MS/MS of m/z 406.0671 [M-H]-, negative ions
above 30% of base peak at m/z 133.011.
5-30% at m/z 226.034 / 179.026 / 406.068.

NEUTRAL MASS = 407.0740
FORMULA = C21H14FN3O3S
SMILES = NC(=O)c1cc(NC(=O)c2sc(-c3ccco3)nc2-c2ccccc2)ccc1F
INSTRUMENT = Bruker timsTOF Pro 2
COLLISION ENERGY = stepped 20/40/60 eV
CCS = 200.9
